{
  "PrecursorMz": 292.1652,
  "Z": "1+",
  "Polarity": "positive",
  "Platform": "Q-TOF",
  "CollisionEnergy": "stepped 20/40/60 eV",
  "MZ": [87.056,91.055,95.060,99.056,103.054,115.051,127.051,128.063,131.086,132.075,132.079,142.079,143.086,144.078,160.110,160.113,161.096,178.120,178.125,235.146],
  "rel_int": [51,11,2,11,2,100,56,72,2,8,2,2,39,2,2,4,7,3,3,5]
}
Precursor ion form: [M+H]+. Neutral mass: 291.1583. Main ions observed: 161.096 C11H13O+, 143.086 C11H11+, 128.063 C10H8+, 127.051 C5H7N2O2+, 115.051 C4H7N2O2+, 99.056 C4H7N2O+, 91.055 C7H7+, 87.056 C3H7N2O+. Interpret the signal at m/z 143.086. C11H11+. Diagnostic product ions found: 91.055 = benzyl/tropylium. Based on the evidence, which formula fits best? C15H21N3O3. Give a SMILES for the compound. NCC(=O)NCC(=O)NCC1CCOC1c1ccccc1.
